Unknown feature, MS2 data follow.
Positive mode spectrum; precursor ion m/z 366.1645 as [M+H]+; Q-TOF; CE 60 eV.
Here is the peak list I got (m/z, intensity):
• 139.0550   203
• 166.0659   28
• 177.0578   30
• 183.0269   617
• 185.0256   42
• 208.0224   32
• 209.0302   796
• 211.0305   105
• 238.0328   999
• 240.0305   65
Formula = C21H23N3OS
Smiles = CN(C)C1CCCN(C(=O)c2ccccc2Sc2ccccc2C#N)C1
